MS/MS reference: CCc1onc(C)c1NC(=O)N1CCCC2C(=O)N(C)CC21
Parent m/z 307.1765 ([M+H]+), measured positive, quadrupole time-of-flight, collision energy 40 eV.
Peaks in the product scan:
major [>30%]:
96.0805,111.0549,124.0767,125.0723,153.1028
moderate [5-30%]:
96.0443,99.0557,106.0663,113.0733,123.0923,125.1078,137.0724,150.0816,152.0886,152.0947,155.1183,163.0857,181.0936,181.1000,194.0995
CCS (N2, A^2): 176.7
